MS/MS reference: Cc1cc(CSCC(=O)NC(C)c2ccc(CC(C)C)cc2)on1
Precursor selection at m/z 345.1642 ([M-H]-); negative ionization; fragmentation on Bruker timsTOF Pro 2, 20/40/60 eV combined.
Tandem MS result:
strong (>30%): 101.0066 [C4H5OS-] 218.1554 [C14H20NO-] 258.1496 345.1649 [C19H25N2O2S-]
medium (5-30%): 108.0455 248.1110 [C14H18NOS-] 311.1768
weak (<5%): 73.0119 [C3H5S-] 108.0498 133.1011 [C10H13-] 133.1040 304.1360
Ion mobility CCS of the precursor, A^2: 191.9
